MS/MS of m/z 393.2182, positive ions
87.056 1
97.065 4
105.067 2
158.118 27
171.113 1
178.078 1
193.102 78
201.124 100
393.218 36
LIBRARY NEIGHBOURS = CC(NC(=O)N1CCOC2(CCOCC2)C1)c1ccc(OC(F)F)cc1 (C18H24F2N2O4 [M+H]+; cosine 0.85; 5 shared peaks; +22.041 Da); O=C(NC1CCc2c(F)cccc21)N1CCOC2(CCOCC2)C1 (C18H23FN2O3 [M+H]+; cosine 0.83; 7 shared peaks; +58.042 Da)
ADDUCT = [M+H]+
CANDIDATE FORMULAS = C24H28N2O3 (+2.4 ppm), C18H33FN2O4S (-9.1 ppm), C12H25F5N8O (+9.6 ppm); 63 CHNOPSFCl formulas within 10 ppm
FORMULA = C24H28N2O3
PRECURSOR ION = C24H29N2O3+
FRAGMENTS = 201.124 C9H17N2O3+, 193.102 C15H13+, 158.118 C8H16NO2+
GROUPS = urea; benzene ring; morpholine
SMILES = c1cc2c(cc1-c1ccccc1)C(NC(=O)N1CCOC3(CCOCC3)C1)CC2
NAME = N-(6-phenyl-2,3-dihydro-1H-inden-1-yl)-1,9-dioxa-4-azaspiro[5.5]undecane-4-carboxamide
INSTRUMENT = Bruker timsTOF Pro 2
COLLISION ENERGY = 20 eV
CCS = 200.4
